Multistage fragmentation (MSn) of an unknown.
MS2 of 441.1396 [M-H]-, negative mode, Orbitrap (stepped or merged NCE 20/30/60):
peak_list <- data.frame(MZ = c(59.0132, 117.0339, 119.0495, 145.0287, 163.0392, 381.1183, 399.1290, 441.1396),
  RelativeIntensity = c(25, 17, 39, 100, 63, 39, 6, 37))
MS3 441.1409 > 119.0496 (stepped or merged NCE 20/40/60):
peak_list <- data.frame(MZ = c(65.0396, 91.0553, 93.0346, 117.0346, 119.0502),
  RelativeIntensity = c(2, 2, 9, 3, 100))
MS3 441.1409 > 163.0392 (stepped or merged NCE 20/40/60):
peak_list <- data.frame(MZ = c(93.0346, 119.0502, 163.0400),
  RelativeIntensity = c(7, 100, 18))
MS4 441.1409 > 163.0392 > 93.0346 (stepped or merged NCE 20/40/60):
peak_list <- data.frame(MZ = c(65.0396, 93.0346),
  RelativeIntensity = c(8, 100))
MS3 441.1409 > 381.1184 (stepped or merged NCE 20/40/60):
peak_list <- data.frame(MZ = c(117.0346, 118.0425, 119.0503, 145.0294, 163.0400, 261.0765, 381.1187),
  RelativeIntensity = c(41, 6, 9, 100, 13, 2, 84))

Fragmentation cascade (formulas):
C20H25O11- -(C12H18O10)-> C8H7O-
C20H25O11- -(C11H18O8)-> C9H7O3- -(C3H2O2)-> C6H5O-
C20H25O11- -(C2H4O2)-> C18H21O9-
Proposed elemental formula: C20H26O11
What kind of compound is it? Glycerolipids
NP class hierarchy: Shikimates and Phenylpropanoids > Phenylpropanoids (C6-C3) > Cinnamic acids and derivatives
Please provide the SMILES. CC(=O)OCC(COC1OC(CO)C(O)C(O)C1O)OC(=O)C=Cc1ccc(O)cc1
What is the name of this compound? Regaloside I
